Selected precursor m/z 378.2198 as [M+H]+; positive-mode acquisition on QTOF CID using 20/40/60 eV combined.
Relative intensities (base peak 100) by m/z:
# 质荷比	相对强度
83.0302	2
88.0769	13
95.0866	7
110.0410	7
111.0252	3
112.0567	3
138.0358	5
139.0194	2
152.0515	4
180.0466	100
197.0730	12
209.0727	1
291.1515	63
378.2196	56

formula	C20H28FN3O3
smiles	CC(=O)Nc1ccc(F)c(C(=O)NCC2(N3CCOCC3)CCCCC2)c1
